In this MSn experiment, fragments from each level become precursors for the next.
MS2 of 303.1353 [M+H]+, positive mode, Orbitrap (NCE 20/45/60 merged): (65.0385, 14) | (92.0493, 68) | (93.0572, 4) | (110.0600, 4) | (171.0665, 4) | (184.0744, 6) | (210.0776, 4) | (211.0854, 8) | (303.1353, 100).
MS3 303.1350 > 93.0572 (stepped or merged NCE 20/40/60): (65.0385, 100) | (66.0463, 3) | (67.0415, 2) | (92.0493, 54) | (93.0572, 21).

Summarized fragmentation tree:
C17H15N6+ -(C11H8N5)-> C6H7N+
1. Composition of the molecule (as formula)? C17H14N6
2. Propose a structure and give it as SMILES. c1ccc(-c2cc(NCc3cccnc3)n3ncnc3n2)cc1
